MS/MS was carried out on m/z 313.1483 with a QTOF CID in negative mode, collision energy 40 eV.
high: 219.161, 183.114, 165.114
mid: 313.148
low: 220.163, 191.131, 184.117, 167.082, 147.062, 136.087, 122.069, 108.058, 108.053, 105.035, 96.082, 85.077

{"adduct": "[M-H]-", "neutral_mass": "314.1554", "precursor_ion": "C14H19F2N4O2-", "fragments": "219.161 C12H19N4-; 191.131 C10H15N4-; 183.114 C9H15N2O2-; 167.082 C8H11N2O2-; 165.114 C8H13N4-; 85.077 C4H9N2-", "formula": "C14H20F2N4O2", "rdbe": "6", "groups": "carboxylic acid, tertiary amine, piperazine, imidazole", "name": "2-cyclopropyl-2-(4-{[1-(difluoromethyl)-1H-imidazol-2-yl]methyl}piperazin-1-yl)acetic acid", "smiles": "n1(C(F)F)ccnc1CN1CCN(C(C(=O)O)C2CC2)CC1"}
